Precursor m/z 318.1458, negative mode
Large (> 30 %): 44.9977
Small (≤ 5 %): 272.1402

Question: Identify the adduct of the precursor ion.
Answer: [M+HCOO]-
Question: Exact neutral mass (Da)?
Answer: 273.1477
Question: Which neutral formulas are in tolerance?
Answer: C15H19N3O2 (-0.5 ppm), C12H23ClF3N (+1.8 ppm), C10H20ClN7 (+2.7 ppm), C8H19N9S (-3.0 ppm), C10H22F3N3S (-3.9 ppm); 8 CHNOPSFCl formulas within 5 ppm
Question: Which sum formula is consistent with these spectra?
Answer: C15H19N3O2
Question: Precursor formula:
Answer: C16H20N3O4-
Question: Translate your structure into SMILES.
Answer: CCc1nn(C)cc1C(=O)NCc1ccc(CO)cc1
Question: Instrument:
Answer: Orbitrap ID-X, MSn scans merged into one pseudo-MS2
Question: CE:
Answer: NCE 15/20/40/60 merged
